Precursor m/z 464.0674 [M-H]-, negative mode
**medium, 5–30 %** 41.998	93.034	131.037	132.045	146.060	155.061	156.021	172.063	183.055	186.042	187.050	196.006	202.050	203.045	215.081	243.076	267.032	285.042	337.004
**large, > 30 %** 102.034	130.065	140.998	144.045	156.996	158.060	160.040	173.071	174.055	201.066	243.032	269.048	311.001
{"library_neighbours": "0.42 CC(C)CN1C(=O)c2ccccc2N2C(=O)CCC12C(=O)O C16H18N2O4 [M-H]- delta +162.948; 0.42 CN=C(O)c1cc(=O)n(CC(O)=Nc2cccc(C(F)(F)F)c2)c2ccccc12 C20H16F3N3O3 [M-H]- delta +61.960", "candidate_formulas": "C22H25ClNO2PS2 (-1.3 ppm), C16H24ClF3NO5PS (-1.4 ppm), C20H20ClN3O6S (-3.1 ppm), C16H22Cl2F4N3O2P (-3.5 ppm); 195 CHNOPSFCl formulas within 5 ppm", "formula": "C20H20ClN3O6S", "fragments": "183.055 C11H7N2O-; 173.071 C10H9N2O-; 156.021 C7H7ClNO-; 155.061 C10H7N2-; 102.034 C7H4N-; 93.034 C6H5O-; 41.998 CNO-", "name": "N-(4-{3-[(5-CHLORO-2-METHOXYPHENYL)SULFAMOYL]-4-METHOXYPHENYL}-3-METHYL-1,2-OXAZOL-5-YL)ACETAMIDE", "smiles": "COc1ccc(Cl)cc1NS(=O)(=O)c1cc(-c2c(C)noc2NC(C)=O)ccc1OC", "instrument": "Orbitrap ID-X", "collision_energy": "NCE 60%"}
